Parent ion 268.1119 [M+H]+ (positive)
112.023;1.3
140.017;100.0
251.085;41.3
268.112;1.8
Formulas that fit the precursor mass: C12H17N3O2S (+1.8 ppm), C14H18ClNO2 (+7.6 ppm), C13H18NO3P (+8.2 ppm), C14H15F2NO2 (-9.2 ppm); 19 CHNOPSFCl formulas within 10 ppm. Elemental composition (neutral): C12H17N3O2S. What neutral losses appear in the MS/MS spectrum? H3N (ammonia) to 251.085. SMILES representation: NC(=O)C1CCCCN1C(=O)CCc1nccs1. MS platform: Bruker timsTOF Pro 2. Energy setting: 20 eV. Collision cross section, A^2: 155.6.
